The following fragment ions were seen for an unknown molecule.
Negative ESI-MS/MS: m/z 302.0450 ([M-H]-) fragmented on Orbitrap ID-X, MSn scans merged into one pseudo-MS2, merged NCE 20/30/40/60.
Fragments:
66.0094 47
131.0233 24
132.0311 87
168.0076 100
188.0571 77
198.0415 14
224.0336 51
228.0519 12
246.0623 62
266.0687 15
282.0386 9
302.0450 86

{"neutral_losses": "ClH (hydrogen chloride) to 266.0687", "formula": "C10H11ClFN5O3", "name": "Clofarabine", "smiles": "C1(n2cnc3c(N)nc(Cl)nc32)OC(CO)C(O)C1F"}
